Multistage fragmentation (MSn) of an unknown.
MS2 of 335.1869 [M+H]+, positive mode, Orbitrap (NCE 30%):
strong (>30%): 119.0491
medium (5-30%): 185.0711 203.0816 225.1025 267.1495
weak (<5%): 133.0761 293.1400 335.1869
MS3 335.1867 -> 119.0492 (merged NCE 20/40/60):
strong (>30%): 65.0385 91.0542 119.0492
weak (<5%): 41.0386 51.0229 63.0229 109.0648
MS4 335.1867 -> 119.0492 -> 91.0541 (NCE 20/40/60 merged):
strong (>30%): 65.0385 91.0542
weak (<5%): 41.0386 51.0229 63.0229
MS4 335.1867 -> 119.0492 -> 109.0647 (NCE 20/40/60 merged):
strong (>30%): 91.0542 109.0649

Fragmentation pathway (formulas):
C20H23N4O+ -(C12H16N4)-> C8H7O+ -(CO)-> C7H7+
Formula	C20H22N4O
Smiles	CC(C)N(Cc1ccccn1)C(=O)c1cccc(Cn2ccnc2)c1
